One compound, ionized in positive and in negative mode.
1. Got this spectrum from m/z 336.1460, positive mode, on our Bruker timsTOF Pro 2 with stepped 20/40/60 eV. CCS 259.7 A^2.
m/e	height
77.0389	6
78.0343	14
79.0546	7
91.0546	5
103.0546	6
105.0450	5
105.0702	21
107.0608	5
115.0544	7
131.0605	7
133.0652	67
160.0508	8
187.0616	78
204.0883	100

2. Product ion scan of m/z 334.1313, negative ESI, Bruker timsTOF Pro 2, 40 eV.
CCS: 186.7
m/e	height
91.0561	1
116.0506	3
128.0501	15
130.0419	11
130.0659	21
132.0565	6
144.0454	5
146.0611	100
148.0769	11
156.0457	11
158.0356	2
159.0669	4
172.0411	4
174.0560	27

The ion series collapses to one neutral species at 335.1387 from 336.1460 as [M+H]+, 335.1386 from 334.1313 as [M-H]-.
Formula	C18H17N5O2
Fragments	from the [M-H]- precursor, 174.0560 C10H8NO2-, 148.0769 C9H10NO-, 146.0611 C9H8NO-, 130.0659 C9H8N-, 128.0501 C9H6N-
Smiles	O=C(Nc1cnn(-c2ccccn2)c1)NC1c2ccccc2CC1O
